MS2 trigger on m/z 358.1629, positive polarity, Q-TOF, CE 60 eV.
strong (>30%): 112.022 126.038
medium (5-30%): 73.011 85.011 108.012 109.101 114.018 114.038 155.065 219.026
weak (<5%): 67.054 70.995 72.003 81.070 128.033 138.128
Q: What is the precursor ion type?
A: [M+H]+
Q: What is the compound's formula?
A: C16H27N3O2S2
Q: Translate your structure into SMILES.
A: Cc1cnc(CCN(C)S(=O)(=O)N2CCC3CCCCC3C2)s1
